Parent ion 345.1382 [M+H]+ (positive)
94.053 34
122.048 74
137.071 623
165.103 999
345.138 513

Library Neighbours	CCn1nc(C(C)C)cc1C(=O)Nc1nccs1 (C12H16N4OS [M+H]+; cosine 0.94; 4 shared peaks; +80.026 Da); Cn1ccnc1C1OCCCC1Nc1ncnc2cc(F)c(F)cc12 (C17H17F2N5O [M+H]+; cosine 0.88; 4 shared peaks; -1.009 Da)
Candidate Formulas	C17H20N4O2S (+0.7 ppm), C15H25N2O3PS (-4.1 ppm), C17H17FN4O3 (+7.1 ppm), C9H21FN6O5S (+9.0 ppm); 72 CHNOPSFCl formulas within 10 ppm
Formula	C17H20N4O2S
Smiles	CC(C)c1cc(C(=O)Nc2nc3c(OC)cccc3s2)n(CC)n1
Instrument	Bruker timsTOF Pro 2
Collision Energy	stepped 20/40/60 eV
Ccs	186.0
